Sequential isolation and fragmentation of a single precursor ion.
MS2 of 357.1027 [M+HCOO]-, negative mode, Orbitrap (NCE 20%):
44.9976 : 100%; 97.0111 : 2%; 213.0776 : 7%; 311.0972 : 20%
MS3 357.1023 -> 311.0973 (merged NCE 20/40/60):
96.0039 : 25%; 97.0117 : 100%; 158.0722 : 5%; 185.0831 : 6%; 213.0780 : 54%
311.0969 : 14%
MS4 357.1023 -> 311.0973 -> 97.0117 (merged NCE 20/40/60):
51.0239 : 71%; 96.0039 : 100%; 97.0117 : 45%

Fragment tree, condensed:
C17H17N4O3S- -(CH2O2)-> C16H15N4OS- -(C11H10N4O)-> C5H5S-
Provide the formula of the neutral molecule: C16H16N4OS. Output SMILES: Cn1cc(-c2cc(CNC(=O)Cc3cccs3)ccn2)cn1.
